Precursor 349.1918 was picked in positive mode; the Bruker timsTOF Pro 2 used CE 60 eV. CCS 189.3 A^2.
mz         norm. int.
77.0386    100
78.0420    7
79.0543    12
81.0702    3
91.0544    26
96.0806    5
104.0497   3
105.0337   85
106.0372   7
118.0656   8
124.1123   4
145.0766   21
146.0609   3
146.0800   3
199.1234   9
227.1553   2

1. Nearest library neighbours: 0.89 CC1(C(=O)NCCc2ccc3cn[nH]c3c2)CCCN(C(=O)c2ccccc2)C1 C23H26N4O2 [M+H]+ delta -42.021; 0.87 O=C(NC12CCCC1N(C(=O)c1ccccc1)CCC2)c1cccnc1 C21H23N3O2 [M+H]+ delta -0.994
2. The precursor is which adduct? [M+H]+
3. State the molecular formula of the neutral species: C22H24N2O2
4. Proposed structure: O=C(NCC1CC2(CCC2)CN1C(=O)c1ccccc1)c1ccccc1
